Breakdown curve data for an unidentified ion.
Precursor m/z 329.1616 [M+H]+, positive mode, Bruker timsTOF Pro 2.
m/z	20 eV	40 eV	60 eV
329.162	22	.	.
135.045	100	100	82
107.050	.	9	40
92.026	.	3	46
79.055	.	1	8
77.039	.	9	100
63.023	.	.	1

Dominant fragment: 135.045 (C8H7O2+) at low energy, 77.039 (C6H5+) at high energy.
{"fragments": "135.045 C8H7O2+, 107.050 C7H7O+, 77.039 C6H5+", "formula": "C17H20N4O3", "smiles": "COc1ccc(C(=O)N2CCN(c3nccc(OC)n3)CC2)cc1"}
